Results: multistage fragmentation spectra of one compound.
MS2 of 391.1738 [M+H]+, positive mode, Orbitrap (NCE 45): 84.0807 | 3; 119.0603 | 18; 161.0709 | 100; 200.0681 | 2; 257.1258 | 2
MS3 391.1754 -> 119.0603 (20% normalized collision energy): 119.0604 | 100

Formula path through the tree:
C20H22F3N4O+ -(C13H15F3N2O)-> C7H7N2+
{"formula": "C20H21F3N4O", "name": "Flibanserin", "smiles": "O=c1[nH]c2ccccc2n1CCN1CCN(c2cccc(C(F)(F)F)c2)CC1"}
